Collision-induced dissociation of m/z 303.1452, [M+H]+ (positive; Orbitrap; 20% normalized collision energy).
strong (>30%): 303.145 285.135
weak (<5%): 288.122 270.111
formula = C15H18N4O3
groups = carboxylic acid, amide, aniline nitrogen, benzene ring, pyrazole
smiles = Cc1c(NC(=O)c2c(C(=O)O)cnn2C)cccc1N(C)C
